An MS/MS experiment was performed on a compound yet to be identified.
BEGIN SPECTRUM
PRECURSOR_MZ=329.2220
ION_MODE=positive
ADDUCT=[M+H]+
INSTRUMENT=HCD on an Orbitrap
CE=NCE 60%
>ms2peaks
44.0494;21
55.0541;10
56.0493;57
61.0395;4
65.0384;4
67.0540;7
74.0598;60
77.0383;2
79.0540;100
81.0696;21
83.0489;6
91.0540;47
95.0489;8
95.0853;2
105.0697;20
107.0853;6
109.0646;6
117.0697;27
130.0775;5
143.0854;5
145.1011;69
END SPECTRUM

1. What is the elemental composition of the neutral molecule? C20H28N2O2
2. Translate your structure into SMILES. CC1(C)CC(NC(=O)NC2CCOC(C3CC3)C2)c2ccccc21
